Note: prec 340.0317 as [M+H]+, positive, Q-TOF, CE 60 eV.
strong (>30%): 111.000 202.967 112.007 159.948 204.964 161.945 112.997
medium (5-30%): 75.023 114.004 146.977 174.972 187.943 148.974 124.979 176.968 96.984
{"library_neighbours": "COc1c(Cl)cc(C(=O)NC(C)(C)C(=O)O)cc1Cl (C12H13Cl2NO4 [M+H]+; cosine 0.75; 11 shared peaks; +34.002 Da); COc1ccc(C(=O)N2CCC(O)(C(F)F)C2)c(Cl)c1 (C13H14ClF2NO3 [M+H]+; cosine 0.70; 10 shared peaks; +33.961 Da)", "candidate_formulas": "C8H10ClF4N3O5 (-0.3 ppm), C13H13Cl2F2NO3 (+1.1 ppm), C11H9ClF3N3O4 (+3.1 ppm), C14H5F4N3O3 (-6.7 ppm); 108 CHNOPSFCl formulas within 10 ppm", "formula": "C13H13Cl2F2NO3", "rdbe": "6", "groups": "amide; alcohol; methoxy; benzene ring; pyrrolidine; aryl chloride", "smiles": "COc1cc(Cl)c(C(=O)N2CCC(O)(C(F)F)C2)cc1Cl"}
